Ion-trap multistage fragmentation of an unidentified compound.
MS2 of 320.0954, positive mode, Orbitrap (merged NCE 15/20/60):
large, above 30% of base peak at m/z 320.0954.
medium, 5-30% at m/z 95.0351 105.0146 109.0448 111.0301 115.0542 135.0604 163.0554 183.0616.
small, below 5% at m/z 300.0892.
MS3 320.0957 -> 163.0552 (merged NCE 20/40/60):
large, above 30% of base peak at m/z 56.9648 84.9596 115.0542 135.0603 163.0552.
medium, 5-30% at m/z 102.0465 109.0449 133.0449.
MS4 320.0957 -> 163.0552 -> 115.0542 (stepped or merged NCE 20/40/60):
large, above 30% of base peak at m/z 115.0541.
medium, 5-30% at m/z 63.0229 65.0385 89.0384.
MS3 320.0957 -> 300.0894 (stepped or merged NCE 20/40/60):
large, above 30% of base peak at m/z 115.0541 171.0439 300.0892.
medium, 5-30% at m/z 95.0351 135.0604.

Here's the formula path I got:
C14H12F2N5O2+ -(C4H4FN5O)-> C10H8FO+ -(CHFO)-> C9H7+
C14H12F2N5O2+ -(FH)-> C14H11FN5O2+
{"adduct": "[M+H]+", "formula": "C14H11F2N5O2", "smiles": "FC(F)C1Oc2ccccc2CC1c1nc(-c2ncn[nH]2)no1"}
